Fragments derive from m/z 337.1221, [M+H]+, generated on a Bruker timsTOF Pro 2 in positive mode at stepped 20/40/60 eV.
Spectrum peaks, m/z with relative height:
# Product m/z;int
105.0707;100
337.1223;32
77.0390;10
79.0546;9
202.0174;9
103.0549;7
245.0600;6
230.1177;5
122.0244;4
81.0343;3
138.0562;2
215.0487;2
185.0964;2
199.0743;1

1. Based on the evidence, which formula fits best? C16H20N2O4S
2. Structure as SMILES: Cc1ccccc1CN(C)C(=O)c1ccc(CNS(C)(=O)=O)o1
